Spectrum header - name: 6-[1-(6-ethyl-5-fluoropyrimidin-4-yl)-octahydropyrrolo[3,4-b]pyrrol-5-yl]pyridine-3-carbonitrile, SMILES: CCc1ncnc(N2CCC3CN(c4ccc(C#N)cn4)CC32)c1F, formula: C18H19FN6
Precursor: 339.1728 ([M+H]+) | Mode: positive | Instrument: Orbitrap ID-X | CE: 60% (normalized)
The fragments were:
198.103	100
170.071	83
154.077	69
79.054	62
220.125	46
142.077	41
67.054	36
132.055	32
127.066	27
120.055	26
143.060	11
192.093	11
140.062	10
77.038	9
194.109	9
121.040	8
95.049	8
94.065	8
141.070	7
183.079	7
